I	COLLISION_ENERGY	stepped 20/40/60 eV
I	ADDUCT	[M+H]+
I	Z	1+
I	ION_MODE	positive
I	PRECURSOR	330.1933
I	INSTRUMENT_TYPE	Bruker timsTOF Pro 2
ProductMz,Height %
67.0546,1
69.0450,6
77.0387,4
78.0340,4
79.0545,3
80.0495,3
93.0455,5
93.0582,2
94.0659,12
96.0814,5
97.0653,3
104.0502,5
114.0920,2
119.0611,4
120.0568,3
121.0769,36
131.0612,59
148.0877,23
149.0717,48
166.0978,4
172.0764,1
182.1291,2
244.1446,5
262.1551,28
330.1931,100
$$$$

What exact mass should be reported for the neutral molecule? 329.1852. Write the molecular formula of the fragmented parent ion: C17H24N5O2+. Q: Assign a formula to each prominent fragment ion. 149.0717 C8H9N2O+; 131.0612 C8H7N2+; 121.0769 C7H9N2+. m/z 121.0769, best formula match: C7H9N2+. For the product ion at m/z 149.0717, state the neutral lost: C9H15N3O. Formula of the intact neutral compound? C17H23N5O2. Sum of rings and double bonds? 9. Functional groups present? amide, alcohol, pyridine, imidazole. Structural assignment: c1(NCC)cccnc1C(=O)NC1CC(Cn2ccnc2)CC1O. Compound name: rac-3-(ethylamino)-N-[(1R,2R)-2-hydroxy-4-[(1H-imidazol-1-yl)methyl]cyclopentyl]pyridine-2-carboxamide.
